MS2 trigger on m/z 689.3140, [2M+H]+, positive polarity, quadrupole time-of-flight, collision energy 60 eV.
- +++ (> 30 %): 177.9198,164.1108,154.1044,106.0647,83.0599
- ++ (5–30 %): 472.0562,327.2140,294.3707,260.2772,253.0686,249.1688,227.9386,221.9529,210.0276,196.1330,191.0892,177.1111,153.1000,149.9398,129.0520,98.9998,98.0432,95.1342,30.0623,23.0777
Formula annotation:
C19H21FN2O3
Major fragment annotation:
106.0647 C7H8N+
Rings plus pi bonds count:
10
Enter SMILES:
COc1cc(C(=O)NCc2ccc(NC(=O)C(C)C)cc2)ccc1F
